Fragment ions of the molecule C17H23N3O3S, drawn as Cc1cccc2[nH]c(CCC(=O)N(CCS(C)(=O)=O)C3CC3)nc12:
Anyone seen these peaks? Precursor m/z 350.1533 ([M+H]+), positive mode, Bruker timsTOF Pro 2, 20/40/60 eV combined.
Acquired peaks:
over 30%: 145.077 [C9H9N2+] 187.088 [C11H11N2O+] 350.155 [C17H24N3O3S+]. 5 to 30%: 159.093 [C10H11N2+]. up to 5%: 106.066 [C7H8N+] 118.066 [C8H8N+] 164.075 [C6H14NO2S+].
